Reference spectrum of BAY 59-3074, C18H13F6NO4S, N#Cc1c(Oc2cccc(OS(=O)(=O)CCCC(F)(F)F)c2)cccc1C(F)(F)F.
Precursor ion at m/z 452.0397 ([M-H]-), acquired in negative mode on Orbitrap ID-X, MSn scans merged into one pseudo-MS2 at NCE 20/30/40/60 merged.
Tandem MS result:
41.9983 2
63.9619 2
172.9880 3
186.0169 100
234.0529 8
278.0423 78
452.0387 5
